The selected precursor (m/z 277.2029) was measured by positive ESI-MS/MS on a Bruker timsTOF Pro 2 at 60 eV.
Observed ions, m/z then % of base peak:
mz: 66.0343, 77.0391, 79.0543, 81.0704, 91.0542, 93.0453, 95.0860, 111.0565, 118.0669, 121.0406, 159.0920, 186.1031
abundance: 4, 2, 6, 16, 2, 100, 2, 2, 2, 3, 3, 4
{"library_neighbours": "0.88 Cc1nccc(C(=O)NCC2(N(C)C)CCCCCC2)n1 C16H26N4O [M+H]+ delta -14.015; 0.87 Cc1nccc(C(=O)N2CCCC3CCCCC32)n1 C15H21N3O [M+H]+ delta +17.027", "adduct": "[M+H]+", "candidate_formulas": "C15H24N4O (+2.2 ppm), C14H29ClN2O (-4.4 ppm), C12H28N4OS (-10.0 ppm); 8 CHNOPSFCl formulas within 10 ppm", "formula": "C15H24N4O", "fragments": "93.0453 C5H5N2+, 81.0704 C6H9+, 79.0543 C6H7+", "groups": "amide; secondary amine; piperidine", "smiles": "Cc1cnc(C(=O)NC2CC(C)(C)NC(C)(C)C2)cn1"}
